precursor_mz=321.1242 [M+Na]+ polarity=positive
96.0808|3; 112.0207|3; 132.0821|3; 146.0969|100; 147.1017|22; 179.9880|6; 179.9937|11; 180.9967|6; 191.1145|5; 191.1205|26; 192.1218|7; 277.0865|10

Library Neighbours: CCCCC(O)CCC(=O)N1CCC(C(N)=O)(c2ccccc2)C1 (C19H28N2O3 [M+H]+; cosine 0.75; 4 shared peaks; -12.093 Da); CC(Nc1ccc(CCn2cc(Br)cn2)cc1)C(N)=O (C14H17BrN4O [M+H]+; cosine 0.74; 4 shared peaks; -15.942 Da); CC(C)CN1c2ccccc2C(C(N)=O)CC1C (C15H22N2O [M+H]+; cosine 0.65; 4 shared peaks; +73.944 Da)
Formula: C14H22N2O3S
Rdbe: 5
Smiles: CCC(Nc1ccc(CS(=O)(=O)C(C)C)cc1)C(N)=O
Instrument: Bruker timsTOF Pro 2
Collision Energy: 40 eV
Ccs: 170.0
